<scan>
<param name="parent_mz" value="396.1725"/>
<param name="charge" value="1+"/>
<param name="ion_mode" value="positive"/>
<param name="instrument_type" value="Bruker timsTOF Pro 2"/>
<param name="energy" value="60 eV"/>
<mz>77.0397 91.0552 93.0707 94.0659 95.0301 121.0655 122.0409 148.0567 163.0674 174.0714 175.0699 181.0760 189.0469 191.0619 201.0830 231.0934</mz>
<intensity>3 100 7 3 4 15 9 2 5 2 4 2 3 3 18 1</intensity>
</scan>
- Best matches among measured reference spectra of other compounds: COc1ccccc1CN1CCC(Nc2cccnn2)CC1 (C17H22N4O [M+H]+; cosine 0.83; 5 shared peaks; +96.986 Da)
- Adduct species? [M+H]+
- Possible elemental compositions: C22H22FN3O3 (+1.8 ppm), C17H23ClFN7O (+3.9 ppm), C22H22F5N (-5.1 ppm), C15H27F2N5OS2 (+6.9 ppm), C12H23ClF5N7 (+7.2 ppm); 102 CHNOPSFCl formulas within 10 ppm
- MolecularFormula: C22H22FN3O3
- Any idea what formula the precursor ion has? C22H23FN3O3+
- Annotated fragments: 201.0830 C12H10FN2+; 163.0674 C9H8FN2+; 95.0301 C6H4F+
- To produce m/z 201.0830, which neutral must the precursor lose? C10H13NO3
- What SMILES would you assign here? COc1ccccc1CNC(=O)C1CCOC1c1cnn(-c2ccccc2F)c1
- Chemical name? (2S,3S)-2-[1-(2-fluorophenyl)-1H-pyrazol-4-yl]-N-[(2-methoxyphenyl)methyl]oxolane-3-carboxamide
